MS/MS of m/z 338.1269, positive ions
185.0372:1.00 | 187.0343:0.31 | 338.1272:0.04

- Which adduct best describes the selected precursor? [M+H]+
- What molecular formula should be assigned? C16H20ClN3O3
- Deduced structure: o1nc(C)nc1C1CCN(Cc2cc(Cl)c(OC)c(OC)c2)C1
- Instrument: Bruker timsTOF Pro 2
- Which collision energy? 20 eV
- CCS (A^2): 178.2
